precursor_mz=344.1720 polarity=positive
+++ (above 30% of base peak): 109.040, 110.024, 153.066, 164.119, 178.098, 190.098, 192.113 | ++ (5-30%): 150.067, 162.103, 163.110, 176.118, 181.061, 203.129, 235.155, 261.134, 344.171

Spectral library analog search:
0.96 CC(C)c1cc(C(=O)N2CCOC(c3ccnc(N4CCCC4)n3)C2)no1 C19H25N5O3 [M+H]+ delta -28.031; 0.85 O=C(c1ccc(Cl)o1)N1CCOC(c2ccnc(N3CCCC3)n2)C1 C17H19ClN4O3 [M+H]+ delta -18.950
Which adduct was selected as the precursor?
[M+H]+
Identify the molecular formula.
C17H21N5O3
Write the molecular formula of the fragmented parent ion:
C17H22N5O3+
Identify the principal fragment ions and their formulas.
192.113 C10H14N3O+, 153.066 C7H9N2O2+, 110.024 C5H4NO2+
Suggested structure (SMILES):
o1nc(C(=O)N2CCOC(c3ccnc(N4CCCC4)n3)C2)cc1C
Instrument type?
Bruker timsTOF Pro 2
Energy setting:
40 eV
Collision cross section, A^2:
180.1
